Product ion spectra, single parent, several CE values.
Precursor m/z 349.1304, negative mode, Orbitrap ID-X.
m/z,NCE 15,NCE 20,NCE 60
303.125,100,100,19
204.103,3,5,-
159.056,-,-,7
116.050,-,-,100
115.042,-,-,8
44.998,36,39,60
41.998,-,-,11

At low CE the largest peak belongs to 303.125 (C18H15N4O-); by high CE, 116.050 (C8H6N-) is largest.
1. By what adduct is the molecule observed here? [M+HCOO]-
2. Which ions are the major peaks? 303.125 C18H15N4O-, 116.050 C8H6N-, 41.998 CNO-
3. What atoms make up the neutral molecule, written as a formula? C18H16N4O
4. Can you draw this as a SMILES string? Cn1cnc2cc(CNC(=O)c3ccc4cc[nH]c4c3)ccc21
5. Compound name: N-[(1-METHYL-1H-1,3-BENZODIAZOL-5-YL)METHYL]-1H-INDOLE-6-CARBOXAMIDE
